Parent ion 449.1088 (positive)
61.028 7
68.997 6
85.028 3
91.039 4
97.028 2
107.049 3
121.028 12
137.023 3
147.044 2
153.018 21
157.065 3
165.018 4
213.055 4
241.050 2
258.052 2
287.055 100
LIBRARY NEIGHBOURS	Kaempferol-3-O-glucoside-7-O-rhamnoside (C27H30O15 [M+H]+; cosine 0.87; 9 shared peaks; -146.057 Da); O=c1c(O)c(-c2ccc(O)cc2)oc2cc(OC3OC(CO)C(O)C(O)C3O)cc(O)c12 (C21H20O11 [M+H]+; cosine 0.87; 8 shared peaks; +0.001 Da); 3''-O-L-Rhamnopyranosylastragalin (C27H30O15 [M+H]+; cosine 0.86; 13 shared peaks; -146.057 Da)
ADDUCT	[M+H]+
CANDIDATE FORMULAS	C20H24ClF3N2S2 (-1.4 ppm), C21H20O11 (+2.1 ppm), C29H18FO2P (-2.9 ppm), C21H19F2N2O5P (+3.5 ppm), C26H22ClO3P (+4.5 ppm); 170 CHNOPSFCl formulas within 5 ppm
FORMULA	C21H20O11
NP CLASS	Shikimates and Phenylpropanoids; Flavonoids
SMILES	O=c1c(OC2OC(CO)C(O)C(O)C2O)c(-c2ccc(O)cc2)oc2cc(O)cc(O)c12
REPORTED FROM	Camellia sinensis, Phaseolus vulgaris, Ginkgo biloba, Humulus lupulus, among others
INSTRUMENT	Orbitrap ID-X, MSn scans merged into one pseudo-MS2
COLLISION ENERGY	merged NCE 15/20/40/60
